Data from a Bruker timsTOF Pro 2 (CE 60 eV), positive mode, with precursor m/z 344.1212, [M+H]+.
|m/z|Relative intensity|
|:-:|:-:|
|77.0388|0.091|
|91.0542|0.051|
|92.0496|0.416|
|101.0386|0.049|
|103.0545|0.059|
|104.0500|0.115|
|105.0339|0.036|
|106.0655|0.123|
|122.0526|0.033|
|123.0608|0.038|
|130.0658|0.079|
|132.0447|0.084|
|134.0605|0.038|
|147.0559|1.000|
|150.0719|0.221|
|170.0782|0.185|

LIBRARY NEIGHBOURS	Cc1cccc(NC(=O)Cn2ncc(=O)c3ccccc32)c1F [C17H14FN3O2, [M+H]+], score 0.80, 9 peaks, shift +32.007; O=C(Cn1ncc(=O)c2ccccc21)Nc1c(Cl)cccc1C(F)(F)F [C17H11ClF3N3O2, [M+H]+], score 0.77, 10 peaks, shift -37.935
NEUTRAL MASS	343.1132
FORMULA	C18H15F2N3O2
FRAGMENTS	170.0782 C9H10F2N+; 150.0719 C9H9FN+; 132.0447 C8H6NO+; 106.0655 C7H8N+; 104.0500 C7H6N+; 103.0545 C8H7+; 92.0496 C6H6N+; 77.0388 C6H5+
GROUPS	amide, benzene ring
SMILES	CC(F)(F)c1cccc(NC(=O)Cn2ncc(=O)c3ccccc32)c1
